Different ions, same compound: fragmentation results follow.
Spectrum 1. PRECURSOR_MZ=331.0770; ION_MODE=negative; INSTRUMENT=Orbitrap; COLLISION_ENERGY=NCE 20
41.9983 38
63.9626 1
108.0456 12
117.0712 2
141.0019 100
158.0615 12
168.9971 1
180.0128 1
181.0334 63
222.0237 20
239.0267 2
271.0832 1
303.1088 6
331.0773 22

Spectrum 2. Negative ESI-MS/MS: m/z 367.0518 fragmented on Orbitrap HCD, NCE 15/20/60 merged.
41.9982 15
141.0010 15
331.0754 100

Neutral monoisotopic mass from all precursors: 332.0843 from 331.0770 as [M-H]-; 332.0824 from 367.0518 as [M+Cl]-.
{"formula": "C16H16N2O4S", "fragments": "from the [M-H]- precursor, 222.0237 C10H8NO3S-; 181.0334 C9H9O2S-; 158.0615 C10H8NO-; 141.0019 C6H5O2S-; 41.9983 CNO-", "smiles": "O=C(NOCc1cccnc1)C1CCS(=O)(=O)c2ccccc21"}
